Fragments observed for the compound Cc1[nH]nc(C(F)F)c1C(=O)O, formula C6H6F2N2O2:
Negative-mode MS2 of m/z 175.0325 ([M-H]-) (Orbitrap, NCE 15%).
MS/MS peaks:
[63.0235, 6]
[107.0133, 2]
[111.0360, 4] "C5H4FN2-"
[131.0421, 95] "C5H5F2N2-"
[135.0195, 24] "C6H3N2O2-"
[155.0256, 100] "C6H4FN2O2-"
[175.0318, 17] "C6H5F2N2O2-"
